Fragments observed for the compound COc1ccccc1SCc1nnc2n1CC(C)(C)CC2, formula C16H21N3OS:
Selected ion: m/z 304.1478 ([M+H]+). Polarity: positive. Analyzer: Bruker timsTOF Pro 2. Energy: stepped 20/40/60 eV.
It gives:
INTENSE: 150.1033 [C8H12N3+], 165.1266, 304.1488 [C16H22N3OS+]
MODERATE: 97.0642, 164.1189 [C9H14N3+]
FAINT: 96.0562 [C4H6N3+], 110.0720 [C5H8N3+], 122.0718 [C6H8N3+], 136.0874 [C7H10N3+], 137.0948
Ion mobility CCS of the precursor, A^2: 169.7
